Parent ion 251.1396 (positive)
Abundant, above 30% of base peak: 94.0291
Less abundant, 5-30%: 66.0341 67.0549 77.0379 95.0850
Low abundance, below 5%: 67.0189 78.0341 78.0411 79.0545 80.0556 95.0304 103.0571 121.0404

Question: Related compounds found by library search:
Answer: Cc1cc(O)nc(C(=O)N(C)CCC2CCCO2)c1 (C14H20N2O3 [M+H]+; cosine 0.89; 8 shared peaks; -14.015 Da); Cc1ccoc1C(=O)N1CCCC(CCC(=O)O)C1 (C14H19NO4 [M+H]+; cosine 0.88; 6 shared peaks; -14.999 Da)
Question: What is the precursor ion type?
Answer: [M+H]+
Question: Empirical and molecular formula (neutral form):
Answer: C13H18N2O3
Question: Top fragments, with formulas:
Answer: 95.0850 C7H11+, 94.0291 C5H4NO+, 77.0379 C6H5+, 67.0549 C5H7+, 66.0341 C4H4N+
Question: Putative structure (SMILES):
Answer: O=C(NC1CCC(CO)CC1)c1ncccc1O
Question: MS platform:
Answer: Bruker timsTOF Pro 2
Question: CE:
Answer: 60 eV
Question: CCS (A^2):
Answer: 159.7
